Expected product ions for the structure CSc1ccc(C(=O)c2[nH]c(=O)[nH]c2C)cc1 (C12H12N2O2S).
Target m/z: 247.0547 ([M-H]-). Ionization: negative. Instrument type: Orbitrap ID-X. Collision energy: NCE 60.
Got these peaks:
BIG PEAKS (>30%):
81.993, 108.003 [C6H4S-]
MID-SIZE PEAKS (5-30%):
41.998 [CNO-], 53.998, 109.011 [C6H5S-], 110.991, 123.019 [C5H3N2O2-], 123.998, 135.998 [C7H4OS-], 146.007, 147.014, 162.002, 188.017, 231.022 [C11H7N2O2S-]
